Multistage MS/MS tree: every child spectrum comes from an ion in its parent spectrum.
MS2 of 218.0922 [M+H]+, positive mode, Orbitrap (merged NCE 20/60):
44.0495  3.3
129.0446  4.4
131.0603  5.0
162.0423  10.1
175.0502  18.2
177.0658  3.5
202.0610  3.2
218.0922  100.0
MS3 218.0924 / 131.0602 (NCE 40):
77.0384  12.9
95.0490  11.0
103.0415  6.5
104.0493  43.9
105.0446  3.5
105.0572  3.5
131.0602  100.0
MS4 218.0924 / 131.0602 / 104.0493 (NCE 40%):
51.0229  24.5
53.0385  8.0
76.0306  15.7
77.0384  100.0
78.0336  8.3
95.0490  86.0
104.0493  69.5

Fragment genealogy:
C11H12N3O2+, minus C3H5NO2 gives C8H7N2+, minus CHN gives C7H6N+
{"formula": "C11H11N3O2", "smiles": "CN(C)c1ncnc2cc(C(=O)O)ccc12"}
